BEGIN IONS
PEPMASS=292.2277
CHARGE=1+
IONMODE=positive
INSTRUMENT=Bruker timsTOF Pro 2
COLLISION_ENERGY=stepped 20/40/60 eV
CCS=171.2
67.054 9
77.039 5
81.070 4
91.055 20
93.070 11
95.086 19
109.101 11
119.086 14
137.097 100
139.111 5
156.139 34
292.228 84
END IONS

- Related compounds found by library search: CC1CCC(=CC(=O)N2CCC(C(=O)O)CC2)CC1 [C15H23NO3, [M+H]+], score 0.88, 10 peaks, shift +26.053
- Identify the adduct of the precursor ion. [M+H]+
- exact_mass_neutral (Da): 291.2198
- Molecular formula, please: C18H29NO2
- Deduce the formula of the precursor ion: C18H30NO2+
- Which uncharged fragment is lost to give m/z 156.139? C9H12O
- SMILES: O=C(NC1CCCC12CCOCC2)C1CC12CCCCC2
